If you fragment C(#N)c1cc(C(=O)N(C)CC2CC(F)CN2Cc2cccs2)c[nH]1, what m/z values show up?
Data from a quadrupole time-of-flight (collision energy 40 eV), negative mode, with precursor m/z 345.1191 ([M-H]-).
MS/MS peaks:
above 30% of base peak at m/z 90.0231	118.0176	160.0521.
5-30% at m/z 104.0379	146.0364	345.1203.
below 5% at m/z 91.0305	148.0530	325.1130.
